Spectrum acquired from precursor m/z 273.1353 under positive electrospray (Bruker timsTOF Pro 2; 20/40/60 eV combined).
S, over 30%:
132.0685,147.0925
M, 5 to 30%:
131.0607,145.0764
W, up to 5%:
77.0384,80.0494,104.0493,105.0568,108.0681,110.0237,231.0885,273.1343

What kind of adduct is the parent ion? [M+H]+. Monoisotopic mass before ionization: 272.1273. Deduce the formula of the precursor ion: C14H17N4O2+. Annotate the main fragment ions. 147.0925 C9H11N2+; 145.0764 C9H9N2+; 132.0685 C8H8N2+; 131.0607 C8H7N2+; 104.0493 C7H6N+. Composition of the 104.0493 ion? C7H6N+. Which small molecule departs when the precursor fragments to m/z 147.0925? C5H6N2O2. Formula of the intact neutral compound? C14H16N4O2. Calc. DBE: 9. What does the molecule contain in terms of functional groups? amide, pyrimidine. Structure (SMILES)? Cc1ccnc(C(NC(=O)c2cc(C)on2)C2CC2)n1. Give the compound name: N-[cyclopropyl(4-methylpyrimidin-2-yl)methyl]-5-methyl-1,2-oxazole-3-carboxamide.
